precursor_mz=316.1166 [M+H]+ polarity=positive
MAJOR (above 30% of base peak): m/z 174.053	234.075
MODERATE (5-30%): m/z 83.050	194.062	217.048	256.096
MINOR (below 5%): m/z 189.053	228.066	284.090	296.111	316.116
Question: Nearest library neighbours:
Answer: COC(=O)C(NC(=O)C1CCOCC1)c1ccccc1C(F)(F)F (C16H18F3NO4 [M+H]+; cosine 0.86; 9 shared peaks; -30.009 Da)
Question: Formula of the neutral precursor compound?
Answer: C15H16F3NO3
Question: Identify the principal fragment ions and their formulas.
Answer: 256.096 C15H14NO3+; 234.075 C10H11F3NO2+; 174.053 C8H7F3N+
Question: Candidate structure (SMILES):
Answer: COC(=O)C(NC(=O)C1CCC1)c1ccccc1C(F)(F)F
Question: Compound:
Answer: methyl 2-(cyclobutylformamido)-2-[2-(trifluoromethyl)phenyl]acetate
Question: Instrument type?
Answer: Bruker timsTOF Pro 2
Question: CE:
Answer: 20 eV
Question: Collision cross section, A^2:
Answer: 162.6
